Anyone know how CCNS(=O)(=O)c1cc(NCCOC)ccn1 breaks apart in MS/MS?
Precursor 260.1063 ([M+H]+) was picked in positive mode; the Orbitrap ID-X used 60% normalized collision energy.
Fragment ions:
mass	norm. int.	label
41.038	4	C3H5+
56.049	10	C3H6N+
66.034	6
67.054	3
80.049	3	C5H6N+
93.044	100	C5H5N2+
94.065	6
96.044	3
111.055	5
120.068	2	C7H8N2+
139.086	49	C7H11N2O+
164.118	2
